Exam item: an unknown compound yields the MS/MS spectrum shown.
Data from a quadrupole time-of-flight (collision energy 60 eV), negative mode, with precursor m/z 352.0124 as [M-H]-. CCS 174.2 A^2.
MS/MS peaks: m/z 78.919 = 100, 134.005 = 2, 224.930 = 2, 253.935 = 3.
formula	C14H16BrN3OS
smiles	Brc1ccccc1-c1nnc(SCC2CCCCO2)[nH]1
